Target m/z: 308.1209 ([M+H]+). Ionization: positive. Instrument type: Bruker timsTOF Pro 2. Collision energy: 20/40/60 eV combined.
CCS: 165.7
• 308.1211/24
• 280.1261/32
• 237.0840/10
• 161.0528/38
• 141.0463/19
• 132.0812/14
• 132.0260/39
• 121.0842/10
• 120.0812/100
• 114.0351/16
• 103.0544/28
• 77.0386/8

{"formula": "C15H15F2N3O2", "smiles": "O=C1CN(Cc2ncoc2C(F)F)C(c2ccccc2)CN1", "name": "4-{[5-(difluoromethyl)-1,3-oxazol-4-yl]methyl}-5-phenylpiperazin-2-one"}
